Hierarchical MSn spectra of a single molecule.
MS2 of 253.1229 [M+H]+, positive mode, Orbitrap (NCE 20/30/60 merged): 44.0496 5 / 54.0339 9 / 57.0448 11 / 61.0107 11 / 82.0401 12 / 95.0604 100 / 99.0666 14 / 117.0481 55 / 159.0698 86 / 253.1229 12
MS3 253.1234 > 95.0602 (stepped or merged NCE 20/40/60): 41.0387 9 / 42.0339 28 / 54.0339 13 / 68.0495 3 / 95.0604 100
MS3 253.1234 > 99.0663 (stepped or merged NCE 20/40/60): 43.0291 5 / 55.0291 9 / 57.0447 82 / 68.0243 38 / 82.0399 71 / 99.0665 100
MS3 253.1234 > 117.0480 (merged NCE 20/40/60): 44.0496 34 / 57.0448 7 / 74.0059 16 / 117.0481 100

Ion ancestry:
C10H17N6S+ -(C5H10N4S)-> C5H7N2+
C10H17N6S+ -(C7H10N2S)-> C3H7N4+
C10H17N6S+ -(C6H8N4)-> C4H9N2S+
Empirical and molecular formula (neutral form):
C10H16N6S
Which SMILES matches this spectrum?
C(CSCc1nc[nH]c1C)NC(=NC)NC#N
Name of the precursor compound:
cimetidine
